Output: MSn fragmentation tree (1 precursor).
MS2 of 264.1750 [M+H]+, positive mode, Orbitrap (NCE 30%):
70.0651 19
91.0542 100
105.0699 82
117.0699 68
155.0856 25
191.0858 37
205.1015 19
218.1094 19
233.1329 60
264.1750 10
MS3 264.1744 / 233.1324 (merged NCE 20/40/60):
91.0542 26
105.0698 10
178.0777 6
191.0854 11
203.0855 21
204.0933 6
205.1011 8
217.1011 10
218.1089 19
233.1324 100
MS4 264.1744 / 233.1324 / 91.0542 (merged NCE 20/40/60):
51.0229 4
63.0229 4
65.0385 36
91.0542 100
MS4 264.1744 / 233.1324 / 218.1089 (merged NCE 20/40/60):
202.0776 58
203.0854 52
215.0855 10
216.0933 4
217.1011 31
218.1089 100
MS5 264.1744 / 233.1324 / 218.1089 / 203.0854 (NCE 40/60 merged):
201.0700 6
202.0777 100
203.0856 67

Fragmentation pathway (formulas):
C19H22N+, minus CH5N gives C18H17+, minus C11H10 gives C7H7+
C19H22N+, minus CH5N gives C18H17+, minus CH3 gives C17H14+, minus CH3 gives C16H11+
Formula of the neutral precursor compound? C19H21N. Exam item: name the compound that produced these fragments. nortriptyline. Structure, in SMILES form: C1(=CCCNC)c2ccccc2CCc2ccccc21.
